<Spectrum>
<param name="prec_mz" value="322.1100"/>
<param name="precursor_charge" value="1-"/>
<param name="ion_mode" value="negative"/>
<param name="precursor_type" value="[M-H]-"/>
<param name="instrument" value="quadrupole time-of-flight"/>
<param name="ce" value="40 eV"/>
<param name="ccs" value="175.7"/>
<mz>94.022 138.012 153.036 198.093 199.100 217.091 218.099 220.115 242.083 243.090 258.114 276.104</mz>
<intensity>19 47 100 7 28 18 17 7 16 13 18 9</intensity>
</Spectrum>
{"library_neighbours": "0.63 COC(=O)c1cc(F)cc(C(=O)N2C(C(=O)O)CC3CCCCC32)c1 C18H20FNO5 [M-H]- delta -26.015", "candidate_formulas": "C16H18FNO5 (+1.2 ppm), C17H22FNS2 (-1.5 ppm), C14H26ClNOS2 (+8.8 ppm); 50 CHNOPSFCl formulas within 10 ppm", "formula": "C16H18FNO5", "smiles": "COC(=O)c1cc(F)cc(C(=O)N2CCCC(C)C2C(=O)O)c1"}
